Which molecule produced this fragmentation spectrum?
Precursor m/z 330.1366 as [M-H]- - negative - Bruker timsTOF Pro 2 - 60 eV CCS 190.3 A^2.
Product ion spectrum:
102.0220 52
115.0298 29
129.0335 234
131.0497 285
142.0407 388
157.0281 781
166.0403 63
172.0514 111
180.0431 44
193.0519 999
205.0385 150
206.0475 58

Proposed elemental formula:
C19H17N5O
What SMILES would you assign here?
c1ccc(Cn2cc(C(=O)Nc3cc(C#N)ccc3NC)cn2)cc1
